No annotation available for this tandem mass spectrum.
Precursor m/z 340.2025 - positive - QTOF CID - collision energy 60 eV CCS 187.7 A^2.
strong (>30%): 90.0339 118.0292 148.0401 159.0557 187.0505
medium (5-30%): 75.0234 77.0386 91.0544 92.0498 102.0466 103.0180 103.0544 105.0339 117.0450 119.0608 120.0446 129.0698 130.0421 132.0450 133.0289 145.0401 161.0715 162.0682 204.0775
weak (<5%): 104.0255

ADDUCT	[M+H]+
FORMULA	C20H25N3O2
SMILES	Cc1nnc(-c2cccc(C(=O)N(CC3CC3)C3CCCCC3)c2)o1
